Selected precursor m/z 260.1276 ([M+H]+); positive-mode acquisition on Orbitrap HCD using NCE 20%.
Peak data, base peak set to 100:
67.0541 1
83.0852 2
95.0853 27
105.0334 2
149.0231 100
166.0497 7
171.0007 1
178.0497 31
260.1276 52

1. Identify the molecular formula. C15H17NO3
2. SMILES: CC1(C)C2CN(C(=O)c3ccc(C(=O)O)cc3)CC21
